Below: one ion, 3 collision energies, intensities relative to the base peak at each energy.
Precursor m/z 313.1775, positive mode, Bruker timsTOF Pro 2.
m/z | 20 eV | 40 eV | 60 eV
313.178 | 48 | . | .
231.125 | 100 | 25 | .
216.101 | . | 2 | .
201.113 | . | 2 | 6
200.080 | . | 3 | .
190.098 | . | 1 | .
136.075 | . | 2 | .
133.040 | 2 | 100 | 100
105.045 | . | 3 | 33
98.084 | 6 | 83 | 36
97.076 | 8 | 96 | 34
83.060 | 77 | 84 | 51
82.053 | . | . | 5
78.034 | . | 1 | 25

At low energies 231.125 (C12H15N4O+) dominates the spectrum; 133.040 (C7H5N2O+) does so at high energies.
1. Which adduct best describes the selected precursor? [M+H]+
2. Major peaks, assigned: 231.125 C12H15N4O+, 133.040 C7H5N2O+, 105.045 C6H5N2+, 98.084 C5H10N2+, 97.076 C5H9N2+, 83.060 C4H7N2+, 78.034 C5H4N+
3. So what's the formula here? C16H20N6O
4. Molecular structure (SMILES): C1CN(C(=O)c2cc(C#N)cn2C)CC(c2nccn2C)N1C
